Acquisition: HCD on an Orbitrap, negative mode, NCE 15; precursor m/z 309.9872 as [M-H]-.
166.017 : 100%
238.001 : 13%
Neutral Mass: 310.9945
Candidate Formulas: C11H6ClN3O6 (-0.1 ppm), C16H4F2NO2P (-0.9 ppm), C13H5N5OS2 (+3.0 ppm), C12HF4N3O3 (-3.0 ppm), C7H7F2N5O3S2 (-4.4 ppm); 34 CHNOPSFCl formulas within 5 ppm
Formula: C11H6ClN3O6
Precursor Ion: C11H5ClN3O6-
Fragments: 238.001 C9H5ClN3O3-
Class: Amino acids, peptides, and analogues
Smiles: c1c(C#N)cc(NC(=O)C(=O)O)c(Cl)c1NC(=O)C(=O)O
Name: Lodoxamide
